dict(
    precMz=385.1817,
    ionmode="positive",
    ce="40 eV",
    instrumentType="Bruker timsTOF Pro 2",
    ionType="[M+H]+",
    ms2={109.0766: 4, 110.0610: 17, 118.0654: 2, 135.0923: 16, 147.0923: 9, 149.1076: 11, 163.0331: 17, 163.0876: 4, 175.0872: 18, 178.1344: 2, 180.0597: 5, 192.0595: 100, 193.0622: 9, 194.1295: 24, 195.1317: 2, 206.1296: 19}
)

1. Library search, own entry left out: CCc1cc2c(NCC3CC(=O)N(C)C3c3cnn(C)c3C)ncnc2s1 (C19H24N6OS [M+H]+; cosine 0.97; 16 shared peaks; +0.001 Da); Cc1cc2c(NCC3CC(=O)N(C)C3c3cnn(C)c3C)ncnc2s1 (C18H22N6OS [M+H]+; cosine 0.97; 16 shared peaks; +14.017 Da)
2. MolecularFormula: C19H24N6OS
3. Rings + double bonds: 11
4. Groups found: lactam; thiophene; pyrazole; pyrimidine
5. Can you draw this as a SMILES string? Cc1nc(NCC2CC(=O)N(C)C2c2cnn(C)c2C)c2c(C)csc2n1
